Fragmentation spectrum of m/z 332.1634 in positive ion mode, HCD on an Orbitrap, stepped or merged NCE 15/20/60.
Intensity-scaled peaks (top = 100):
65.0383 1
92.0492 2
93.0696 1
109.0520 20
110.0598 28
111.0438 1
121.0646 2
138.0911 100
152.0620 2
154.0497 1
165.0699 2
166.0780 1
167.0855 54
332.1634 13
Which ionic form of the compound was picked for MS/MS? [M+H]+
Exact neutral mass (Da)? 331.1572
Molecular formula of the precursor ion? C22H22NO2+
Q: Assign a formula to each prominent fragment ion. 167.0855 C13H11+, 138.0911 C8H12NO+, 110.0598 C6H8NO+, 109.0520 C6H7NO+
The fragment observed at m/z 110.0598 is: C6H8NO+
Proposed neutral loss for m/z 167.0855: C9H11NO2
Molecular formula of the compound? C22H21NO2
How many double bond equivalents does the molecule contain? 13
Functional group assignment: amide; benzene ring
Give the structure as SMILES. CCOc1ccccc1NC(=O)Cc1ccc(-c2ccccc2)cc1
